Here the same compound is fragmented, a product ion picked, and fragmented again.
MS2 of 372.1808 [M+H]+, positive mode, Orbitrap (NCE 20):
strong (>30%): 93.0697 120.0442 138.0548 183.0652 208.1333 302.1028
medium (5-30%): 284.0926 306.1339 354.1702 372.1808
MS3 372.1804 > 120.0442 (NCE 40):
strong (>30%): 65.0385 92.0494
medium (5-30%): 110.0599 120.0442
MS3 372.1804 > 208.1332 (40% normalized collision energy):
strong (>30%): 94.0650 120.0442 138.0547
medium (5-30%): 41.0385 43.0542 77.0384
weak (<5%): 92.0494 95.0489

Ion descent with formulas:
C21H26NO5+ -(C14H20O4)-> C7H6NO+
C21H26NO5+ -(C9H8O3)-> C12H18NO2+
formula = C21H25NO5
smiles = C(C)CCCOC(=O)c1ccc(NC(=O)C2C3CC4OC(=O)C2C4C3)cc1
